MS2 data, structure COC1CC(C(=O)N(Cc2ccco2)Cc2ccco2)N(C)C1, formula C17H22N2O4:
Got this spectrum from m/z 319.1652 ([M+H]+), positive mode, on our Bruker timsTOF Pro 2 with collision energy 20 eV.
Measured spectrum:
	114.0923 | 1000 = C6H12NO+
	319.1659 | 206 = C17H23N2O4+
	237.1246 | 104 = C12H17N2O3+
	82.0664 | 87 = C5H8N+
	81.0347 | 58 = C5H5O+
CCS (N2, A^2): 171.2
